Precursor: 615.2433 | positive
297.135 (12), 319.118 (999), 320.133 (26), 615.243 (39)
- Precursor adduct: [2M+Na]+
- Which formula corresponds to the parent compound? C16H16N4O2
- Parent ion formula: C32H32N8NaO4+
- MS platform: Bruker timsTOF Pro 2
- Which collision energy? 20/40/60 eV combined
- Collision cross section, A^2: 278.8
